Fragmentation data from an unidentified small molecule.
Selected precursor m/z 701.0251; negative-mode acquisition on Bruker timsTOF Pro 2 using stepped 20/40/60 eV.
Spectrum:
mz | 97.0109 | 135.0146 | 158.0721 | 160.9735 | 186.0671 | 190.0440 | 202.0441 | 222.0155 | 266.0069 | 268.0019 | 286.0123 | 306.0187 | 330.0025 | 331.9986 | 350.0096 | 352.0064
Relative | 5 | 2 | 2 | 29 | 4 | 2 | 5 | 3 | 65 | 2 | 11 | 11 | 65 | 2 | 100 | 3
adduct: [2M-H]-
neutral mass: 351.0159
fragments: 306.0187 C10H10F2N3O2S2-, 160.9735 C5H5O2S2-
formula: C11H11F2N3O4S2
groups: carboxylic acid, sulfonamide, thiophene, pyrazole
smiles: Cc1[nH]nc(C(F)F)c1NS(=O)(=O)c1cc(C(=O)O)sc1C
name: 4-{[3-(difluoromethyl)-5-methyl-1H-pyrazol-4-yl]sulfamoyl}-5-methylthiophene-2-carboxylic acid
